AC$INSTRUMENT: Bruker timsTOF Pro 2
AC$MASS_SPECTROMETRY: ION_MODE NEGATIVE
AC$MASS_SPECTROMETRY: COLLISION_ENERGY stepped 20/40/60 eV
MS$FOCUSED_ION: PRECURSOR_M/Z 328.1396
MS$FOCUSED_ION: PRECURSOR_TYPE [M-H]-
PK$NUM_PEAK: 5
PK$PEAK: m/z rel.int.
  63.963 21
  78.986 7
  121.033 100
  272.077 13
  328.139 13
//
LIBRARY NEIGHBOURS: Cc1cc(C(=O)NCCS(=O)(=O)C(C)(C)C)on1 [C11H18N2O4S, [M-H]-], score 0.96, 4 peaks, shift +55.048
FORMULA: C16H24FNO3S
GROUPS: amide; sulfone; benzene ring; aryl fluoride
SMILES: CC(C)(C(=O)NCCS(=O)(=O)C(C)(C)C)c1ccc(F)cc1
